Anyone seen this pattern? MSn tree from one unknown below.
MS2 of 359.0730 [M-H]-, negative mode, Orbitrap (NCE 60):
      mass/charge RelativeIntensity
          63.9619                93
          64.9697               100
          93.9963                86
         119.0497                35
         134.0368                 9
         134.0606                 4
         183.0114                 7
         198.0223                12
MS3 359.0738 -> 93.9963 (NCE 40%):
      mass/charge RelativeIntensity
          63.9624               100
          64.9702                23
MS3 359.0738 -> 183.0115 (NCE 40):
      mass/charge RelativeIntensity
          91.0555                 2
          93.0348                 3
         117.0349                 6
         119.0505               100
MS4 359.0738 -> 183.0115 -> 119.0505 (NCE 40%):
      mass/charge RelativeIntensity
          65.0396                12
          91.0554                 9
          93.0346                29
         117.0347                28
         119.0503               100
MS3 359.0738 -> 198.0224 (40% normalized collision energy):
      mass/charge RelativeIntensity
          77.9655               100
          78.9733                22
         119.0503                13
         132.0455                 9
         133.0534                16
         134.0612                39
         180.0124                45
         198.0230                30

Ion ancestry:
C14H19N2O5S2- -(C13H15NO3S)-> CH4NO2S-
C14H19N2O5S2- -(C6H12N2O2S)-> C8H7O3S- -(O2S)-> C8H7O-
C14H19N2O5S2- -(C6H11NO2S)-> C8H8NO3S-
- Based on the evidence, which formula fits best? C14H20N2O5S2
- Candidate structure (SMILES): CNS(=O)(=O)C1CCN(S(=O)(=O)c2cccc3c2OCC3)CC1
